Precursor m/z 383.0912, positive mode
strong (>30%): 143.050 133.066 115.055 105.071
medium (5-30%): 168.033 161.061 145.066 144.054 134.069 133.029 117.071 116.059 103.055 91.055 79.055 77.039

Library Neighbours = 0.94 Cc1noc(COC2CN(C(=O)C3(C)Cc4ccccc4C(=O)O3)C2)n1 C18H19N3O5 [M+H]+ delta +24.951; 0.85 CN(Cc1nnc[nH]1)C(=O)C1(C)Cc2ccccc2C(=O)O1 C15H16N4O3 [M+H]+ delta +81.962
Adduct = [M+H]+
Candidate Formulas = C19H15ClN4O3 (+1.7 ppm), C19H14F4O4 (+2.9 ppm), C17H14ClF3N4O (+8.1 ppm); 188 CHNOPSFCl formulas within 10 ppm
Formula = C19H15ClN4O3
Precursor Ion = C19H16ClN4O3+
Fragments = 145.066 C10H9O+; 143.050 C10H7O+; 133.066 C9H9O+; 133.029 C8H5O2+; 117.071 C9H9+; 115.055 C9H7+; 105.071 C8H9+; 91.055 C7H7+
Diagnostic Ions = 91.055 = benzyl/tropylium, 77.039 = phenyl
Smiles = CC1(C(=O)Nc2cc(Cl)ccc2-n2cncn2)Cc2ccccc2C(=O)O1
Instrument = Bruker timsTOF Pro 2
Collision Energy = 60 eV
Ccs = 183.2
